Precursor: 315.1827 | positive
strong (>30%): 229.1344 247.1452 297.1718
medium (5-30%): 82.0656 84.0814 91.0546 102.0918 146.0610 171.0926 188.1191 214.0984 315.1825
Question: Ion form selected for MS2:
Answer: [M+H]+
Question: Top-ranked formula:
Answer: C17H22N4O2
Question: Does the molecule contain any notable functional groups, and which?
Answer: alcohol; urea; benzene ring; pyrazole
Question: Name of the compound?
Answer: 3-[(1-hydroxycyclobutyl)methyl]-1-({4-[(1H-pyrazol-1-yl)methyl]phenyl}methyl)urea
Question: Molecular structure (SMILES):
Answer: O=C(NCc1ccc(Cn2cccn2)cc1)NCC1(O)CCC1
Question: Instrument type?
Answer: Bruker timsTOF Pro 2
Question: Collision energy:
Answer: 20 eV
Question: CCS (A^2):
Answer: 167.4
